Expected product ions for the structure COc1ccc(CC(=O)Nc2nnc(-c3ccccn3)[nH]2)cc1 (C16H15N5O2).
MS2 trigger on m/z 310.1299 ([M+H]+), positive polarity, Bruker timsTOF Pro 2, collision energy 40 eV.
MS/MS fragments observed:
162.078:100 121.065:50 107.061:17 105.045:5 77.038:2
CCS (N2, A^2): 177.3
